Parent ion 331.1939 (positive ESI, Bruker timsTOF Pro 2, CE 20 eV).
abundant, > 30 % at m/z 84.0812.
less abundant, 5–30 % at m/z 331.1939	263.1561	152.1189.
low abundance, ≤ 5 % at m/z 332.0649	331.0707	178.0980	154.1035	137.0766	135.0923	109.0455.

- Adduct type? [M+H]+
- Candidate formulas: C18H23FN4O (+3.1 ppm), C12H25F3N4O3 (-3.8 ppm), C13H23F5N4 (+7.1 ppm), C15H29F3O2S (+7.8 ppm), C9H27ClN8O3 (-8.6 ppm); 28 CHNOPSFCl formulas within 10 ppm
- Based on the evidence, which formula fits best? C18H23FN4O
- Characteristic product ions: 84.0812 = tetrahydropyridinium (piperidine type)
- Which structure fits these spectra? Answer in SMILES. CC(Cc1ccccc1F)NC(=O)N1CCCCC1c1cn[nH]c1
- Compound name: N-[1-(2-fluorophenyl)propan-2-yl]-2-(1H-pyrazol-4-yl)piperidine-1-carboxamide
